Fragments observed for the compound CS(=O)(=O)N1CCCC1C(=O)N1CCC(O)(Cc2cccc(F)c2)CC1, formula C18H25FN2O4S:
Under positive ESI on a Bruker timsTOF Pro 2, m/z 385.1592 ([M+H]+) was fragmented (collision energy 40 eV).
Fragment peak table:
148.0433 : 999
70.0661 : 127
147.0610 : 111
109.0452 : 103
175.0926 : 78
220.1141 : 35
Ion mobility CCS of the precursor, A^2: 189.8
